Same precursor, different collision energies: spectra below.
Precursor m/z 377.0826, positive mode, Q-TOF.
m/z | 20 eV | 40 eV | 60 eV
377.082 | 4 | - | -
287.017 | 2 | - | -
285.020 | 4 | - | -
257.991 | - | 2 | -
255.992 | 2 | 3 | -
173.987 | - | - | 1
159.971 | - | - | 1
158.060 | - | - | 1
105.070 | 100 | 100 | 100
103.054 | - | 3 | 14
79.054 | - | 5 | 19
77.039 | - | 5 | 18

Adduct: [M+H]+
Fragments: 105.070 C8H9+, 103.054 C8H7+, 79.054 C6H7+, 77.039 C6H5+
Formula: C19H18Cl2N2O2
Smiles: c1(C)ccc(CN2CC(C(=O)Nc3ccc(Cl)cc3Cl)CC2=O)cc1
Name: N-(2,4-dichlorophenyl)-1-[(4-methylphenyl)methyl]-5-oxopyrrolidine-3-carboxamide
